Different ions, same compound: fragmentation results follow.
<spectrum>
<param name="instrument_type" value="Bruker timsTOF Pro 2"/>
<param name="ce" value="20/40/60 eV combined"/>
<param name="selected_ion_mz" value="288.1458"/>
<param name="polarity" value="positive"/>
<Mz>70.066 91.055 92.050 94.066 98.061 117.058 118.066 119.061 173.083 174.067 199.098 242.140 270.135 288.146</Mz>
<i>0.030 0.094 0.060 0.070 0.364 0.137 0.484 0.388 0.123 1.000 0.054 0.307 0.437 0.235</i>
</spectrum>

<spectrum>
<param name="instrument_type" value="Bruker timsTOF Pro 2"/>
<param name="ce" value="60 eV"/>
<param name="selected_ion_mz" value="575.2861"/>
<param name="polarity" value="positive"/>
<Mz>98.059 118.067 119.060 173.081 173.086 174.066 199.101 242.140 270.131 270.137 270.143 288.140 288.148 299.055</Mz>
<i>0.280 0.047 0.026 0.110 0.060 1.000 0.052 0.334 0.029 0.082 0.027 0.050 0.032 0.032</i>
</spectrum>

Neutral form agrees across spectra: 287.1385 from 288.1458 as [M+H]+, 287.1394 from 575.2861 as [2M+H]+.
Q: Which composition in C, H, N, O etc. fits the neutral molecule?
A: C14H17N5O2
Q: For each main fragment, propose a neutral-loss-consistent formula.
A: from the [2M+H]+ precursor, 270.137 C14H16N5O+; 242.140 C13H16N5+; 174.066 C9H8N3O+; 98.059 C5H8NO+
Q: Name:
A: 5-(1-methyl-1H-pyrrol-3-yl)-N-(1-methyl-2-oxopyrrolidin-3-yl)-1H-pyrazole-3-carboxamide
Q: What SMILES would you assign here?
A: CN1CCC(NC(=O)c2cc(-c3ccn(C)c3)[nH]n2)C1=O
